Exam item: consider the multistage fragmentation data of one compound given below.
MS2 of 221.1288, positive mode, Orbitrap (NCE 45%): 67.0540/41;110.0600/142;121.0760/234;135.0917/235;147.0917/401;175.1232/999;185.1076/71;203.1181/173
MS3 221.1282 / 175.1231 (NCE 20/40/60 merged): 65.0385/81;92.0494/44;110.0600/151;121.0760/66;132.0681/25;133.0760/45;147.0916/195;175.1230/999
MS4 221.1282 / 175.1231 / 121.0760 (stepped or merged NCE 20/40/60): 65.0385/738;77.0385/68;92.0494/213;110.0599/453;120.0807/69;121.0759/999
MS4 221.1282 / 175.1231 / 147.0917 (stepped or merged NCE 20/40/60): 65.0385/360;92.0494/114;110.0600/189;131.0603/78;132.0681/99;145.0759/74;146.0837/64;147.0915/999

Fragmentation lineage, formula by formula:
C12H17N2O2+, minus CH2O2 gives C11H15N2+, minus C4H6 gives C7H9N2+
C12H17N2O2+, minus CH2O2 gives C11H15N2+, minus C2H4 gives C9H11N2+
Q: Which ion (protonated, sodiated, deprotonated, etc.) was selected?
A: [M+H]+
Q: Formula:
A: C12H16N2O2
Q: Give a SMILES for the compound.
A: Cc1ccc(N2CCCC(C(=O)O)C2)nc1
Q: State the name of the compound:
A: 1-(5-METHYLPYRIDIN-2-YL)PIPERIDINE-3-CARBOXYLIC ACID
